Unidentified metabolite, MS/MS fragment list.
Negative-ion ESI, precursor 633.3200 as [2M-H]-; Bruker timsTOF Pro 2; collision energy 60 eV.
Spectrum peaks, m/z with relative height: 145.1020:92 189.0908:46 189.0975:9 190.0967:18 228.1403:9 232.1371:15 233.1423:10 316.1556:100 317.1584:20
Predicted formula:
C18H23NO4
Functional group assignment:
carboxylic acid, amide, benzene ring, morpholine
Proposed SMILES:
CC1(C(=O)N2CCOC(CC(=O)O)C2)CCCc2ccccc21
